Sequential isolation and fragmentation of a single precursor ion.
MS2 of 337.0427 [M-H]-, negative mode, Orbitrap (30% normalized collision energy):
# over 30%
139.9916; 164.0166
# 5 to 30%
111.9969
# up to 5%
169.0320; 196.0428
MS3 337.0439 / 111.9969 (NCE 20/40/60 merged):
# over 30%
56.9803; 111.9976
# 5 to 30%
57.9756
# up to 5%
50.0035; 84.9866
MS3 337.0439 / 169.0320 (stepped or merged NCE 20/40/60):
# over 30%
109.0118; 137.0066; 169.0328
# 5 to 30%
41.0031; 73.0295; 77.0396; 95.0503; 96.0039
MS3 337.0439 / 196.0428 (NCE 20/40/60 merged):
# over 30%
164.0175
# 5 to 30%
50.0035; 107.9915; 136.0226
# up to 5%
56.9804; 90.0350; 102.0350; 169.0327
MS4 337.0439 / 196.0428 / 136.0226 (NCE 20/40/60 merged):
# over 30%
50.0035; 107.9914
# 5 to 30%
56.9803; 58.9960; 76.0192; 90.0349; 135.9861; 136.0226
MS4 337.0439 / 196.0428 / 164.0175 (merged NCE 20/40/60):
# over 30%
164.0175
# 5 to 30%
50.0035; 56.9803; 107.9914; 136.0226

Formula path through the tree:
C13H13N4O3S2-, minus C10H11NO3S gives C3H2N3S-
C13H13N4O3S2-, minus C5H4N4OS gives C8H9O2S-
C13H13N4O3S2-, minus C4H3N3OS gives C9H10NO2S-, minus C2H4O2 gives C7H6NS-
C13H13N4O3S2-, minus C4H3N3OS gives C9H10NO2S-, minus CH4O gives C8H6NOS-
FORMULA	C13H14N4O3S2
SMILES	COC(=O)c1c(NC(=O)CSc2ncn[nH]2)sc2c1CCC2
